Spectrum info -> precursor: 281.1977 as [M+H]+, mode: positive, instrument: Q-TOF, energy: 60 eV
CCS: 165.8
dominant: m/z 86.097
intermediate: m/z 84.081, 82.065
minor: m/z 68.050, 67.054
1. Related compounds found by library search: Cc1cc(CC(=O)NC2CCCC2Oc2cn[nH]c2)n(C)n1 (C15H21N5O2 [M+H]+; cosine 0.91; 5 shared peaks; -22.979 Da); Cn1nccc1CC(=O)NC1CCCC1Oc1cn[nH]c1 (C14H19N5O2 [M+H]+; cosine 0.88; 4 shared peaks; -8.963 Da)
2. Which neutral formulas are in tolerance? C14H24N4O2 (+1.8 ppm), C12H29N2O3P (-4.1 ppm), C13H29ClN2O2 (-4.8 ppm), C13H28O6 (+6.5 ppm); 6 CHNOPSFCl formulas within 10 ppm
3. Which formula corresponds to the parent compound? C14H24N4O2
4. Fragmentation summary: 86.097 C5H12N+; 84.081 C5H10N+; 82.065 C5H8N+
5. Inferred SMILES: CCN(CC)CC1CCN(C(=O)Nc2conc2C)C1
